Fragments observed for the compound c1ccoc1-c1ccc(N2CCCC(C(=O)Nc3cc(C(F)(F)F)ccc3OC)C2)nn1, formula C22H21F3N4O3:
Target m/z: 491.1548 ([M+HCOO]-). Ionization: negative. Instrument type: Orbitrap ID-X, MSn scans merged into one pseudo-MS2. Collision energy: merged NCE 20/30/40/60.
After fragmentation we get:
| m/e | rel. int. | ion |
| :-: | :-: | :-: |
| 175.0248 | 0.52 |  |
| 180.0455 | 0.10 |  |
| 182.0060 | 0.17 | C8H2F2NO2- |
| 186.0171 | 0.20 | C8H3F3NO- |
| 186.0669 | 0.31 | C10H8N3O- |
| 202.0118 | 0.98 | C8H3F3NO2- |
| 240.0639 | 1.00 | C12H9F3NO- |
| 445.1491 | 0.55 | C22H20F3N4O3- |
